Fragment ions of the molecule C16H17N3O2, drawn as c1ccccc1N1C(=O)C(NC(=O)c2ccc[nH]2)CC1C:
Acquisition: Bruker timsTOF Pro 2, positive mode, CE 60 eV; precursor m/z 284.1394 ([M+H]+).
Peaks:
120.081 100
94.029 97
77.039 19
118.065 17
66.034 16
103.054 8
104.051 6
91.054 4
130.065 4
93.070 3
93.057 3
131.073 3
92.050 3
79.054 3
117.058 2
CCS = 166.4
